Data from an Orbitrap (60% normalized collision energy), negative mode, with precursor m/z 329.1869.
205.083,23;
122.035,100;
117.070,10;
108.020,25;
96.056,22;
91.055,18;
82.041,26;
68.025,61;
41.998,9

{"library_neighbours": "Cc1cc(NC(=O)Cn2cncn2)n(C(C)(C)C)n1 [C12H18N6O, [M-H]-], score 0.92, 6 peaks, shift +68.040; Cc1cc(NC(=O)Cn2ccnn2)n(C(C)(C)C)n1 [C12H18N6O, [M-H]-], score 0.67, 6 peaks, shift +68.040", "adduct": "[M-H]-", "neutral_mass": "330.1943", "formula": "C19H26N2O3", "fragments": "117.070 C9H9-; 91.055 C7H7-; 41.998 CNO-", "groups": "carboxylic acid; urea; benzene ring; piperidine", "smiles": "O=C(O)C1CCN(C(=O)N2CCC(Cc3ccccc3)CC2)CC1"}
